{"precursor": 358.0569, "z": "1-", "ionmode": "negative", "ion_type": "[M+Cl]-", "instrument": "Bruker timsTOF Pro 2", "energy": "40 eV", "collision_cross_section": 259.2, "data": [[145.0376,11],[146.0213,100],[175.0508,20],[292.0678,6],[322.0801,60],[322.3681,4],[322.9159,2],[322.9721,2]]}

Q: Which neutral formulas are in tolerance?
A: C15H12F3N3O2 (-2.1 ppm), C11H18ClN3O6 (-2.8 ppm), C9H17N5O6S (-7.6 ppm), C15H15F2N3OS (-8.9 ppm), C7H17ClF3N7S (-9.8 ppm); 66 CHNOPSFCl formulas within 10 ppm
Q: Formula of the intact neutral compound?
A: C15H12F3N3O2
Q: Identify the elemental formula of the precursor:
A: C15H12ClF3N3O2-
Q: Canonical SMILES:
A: O=C(Nc1cnc2c(c1)COCC2)c1ccc(C(F)(F)F)nc1
